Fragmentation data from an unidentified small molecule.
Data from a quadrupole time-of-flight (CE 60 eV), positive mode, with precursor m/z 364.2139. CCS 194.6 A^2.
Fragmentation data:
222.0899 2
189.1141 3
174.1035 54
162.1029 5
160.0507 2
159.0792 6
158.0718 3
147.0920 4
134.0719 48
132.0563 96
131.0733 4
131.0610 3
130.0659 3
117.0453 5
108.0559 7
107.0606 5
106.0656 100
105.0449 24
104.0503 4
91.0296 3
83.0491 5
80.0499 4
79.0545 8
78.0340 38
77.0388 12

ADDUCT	[M+H]+
FORMULA	C21H25N5O
SMILES	Cc1cc(C(=O)N(C2CC2)C(C)c2ccccn2)c2cnn(C(C)C)c2n1
NAME	N-cyclopropyl-6-methyl-1-(propan-2-yl)-N-[1-(pyridin-2-yl)ethyl]-1H-pyrazolo[3,4-b]pyridine-4-carboxamide
